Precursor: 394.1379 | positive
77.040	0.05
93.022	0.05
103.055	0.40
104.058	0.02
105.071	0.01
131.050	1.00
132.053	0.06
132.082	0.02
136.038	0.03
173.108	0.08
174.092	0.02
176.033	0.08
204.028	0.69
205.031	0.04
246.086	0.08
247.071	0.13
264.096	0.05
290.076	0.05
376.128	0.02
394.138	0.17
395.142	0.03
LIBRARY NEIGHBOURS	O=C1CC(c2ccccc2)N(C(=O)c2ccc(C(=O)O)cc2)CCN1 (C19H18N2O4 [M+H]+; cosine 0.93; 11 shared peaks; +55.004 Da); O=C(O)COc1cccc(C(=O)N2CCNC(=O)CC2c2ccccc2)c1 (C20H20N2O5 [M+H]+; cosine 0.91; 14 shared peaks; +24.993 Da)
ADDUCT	[M+H]+
NEUTRAL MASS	393.1300
FORMULA	C19H18F3N3O3
FRAGMENTS	290.076 C11H11F3N3O3+, 264.096 C10H13F3N3O2+, 247.071 C10H10F3N2O2+, 246.086 C10H11F3N3O+, 204.028 C8H5F3NO2+, 176.033 C7H5F3NO+
NAME	7-phenyl-1-[6-(2,2,2-trifluoroethoxy)pyridine-3-carbonyl]-1,4-diazepan-5-one
SMILES	O=C1CC(c2ccccc2)N(C(=O)c2ccc(OCC(F)(F)F)nc2)CCN1
INSTRUMENT	Bruker timsTOF Pro 2
COLLISION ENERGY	20/40/60 eV combined
CCS	190.6
